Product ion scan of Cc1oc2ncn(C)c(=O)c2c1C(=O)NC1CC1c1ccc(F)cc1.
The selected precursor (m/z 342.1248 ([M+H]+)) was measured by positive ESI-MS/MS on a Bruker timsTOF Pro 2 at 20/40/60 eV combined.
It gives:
strong (>30%): 191.0461 [C9H7N2O3+]
medium (5-30%): 342.1248 [C18H17FN3O3+] 324.1145 [C18H15FN3O2+] 190.0620 150.0189 135.0610 [C9H8F+] 115.0545 [C9H7+] 109.0451 [C7H6F+]
Collision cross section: 182.3
